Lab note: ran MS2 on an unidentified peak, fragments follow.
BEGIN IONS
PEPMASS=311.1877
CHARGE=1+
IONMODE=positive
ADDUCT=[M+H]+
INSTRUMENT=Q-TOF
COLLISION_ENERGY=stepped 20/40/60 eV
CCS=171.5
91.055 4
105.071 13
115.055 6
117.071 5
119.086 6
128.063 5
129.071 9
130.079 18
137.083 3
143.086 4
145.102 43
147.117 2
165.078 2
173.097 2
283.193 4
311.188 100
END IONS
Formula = C18H22N4O
Groups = amide; benzene ring
Smiles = Cc1cc(C)cc(C2(C(=O)N3CCn4nc(C)nc4C3)CC2)c1
